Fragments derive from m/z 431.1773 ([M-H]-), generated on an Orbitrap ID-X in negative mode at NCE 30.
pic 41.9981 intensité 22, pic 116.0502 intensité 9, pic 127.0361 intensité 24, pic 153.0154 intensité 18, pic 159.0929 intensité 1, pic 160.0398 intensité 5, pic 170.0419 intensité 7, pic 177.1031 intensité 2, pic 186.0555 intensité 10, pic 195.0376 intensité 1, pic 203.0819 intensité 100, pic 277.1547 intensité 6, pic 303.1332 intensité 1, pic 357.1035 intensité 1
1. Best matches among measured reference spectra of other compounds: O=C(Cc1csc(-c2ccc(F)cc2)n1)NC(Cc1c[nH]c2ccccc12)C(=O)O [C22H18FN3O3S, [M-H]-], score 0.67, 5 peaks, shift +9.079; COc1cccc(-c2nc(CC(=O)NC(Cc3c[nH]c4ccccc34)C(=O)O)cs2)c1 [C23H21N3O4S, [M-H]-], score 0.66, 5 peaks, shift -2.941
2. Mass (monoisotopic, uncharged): 432.1861
3. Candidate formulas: C22H24N8S (+0.3 ppm), C16H31F2N2O7P (+2.0 ppm), C13H24F4N8O4 (-2.5 ppm), C23H26F2N2O4 (-3.4 ppm), C17H34ClFN2O5S (-3.5 ppm); 82 CHNOPSFCl formulas within 5 ppm
4. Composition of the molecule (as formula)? C23H26F2N2O4
5. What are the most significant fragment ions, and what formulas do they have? 203.0819 C11H11N2O2-, 186.0555 C11H8NO2-, 153.0154 C8H3F2O-, 127.0361 C7H5F2-, 41.9981 CNO-
6. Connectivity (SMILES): CC(NC(=O)Cc1cc(F)cc(F)c1)C(=O)NC(C(=O)OC(C)(C)C)c1ccccc1
7. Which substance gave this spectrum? dapt
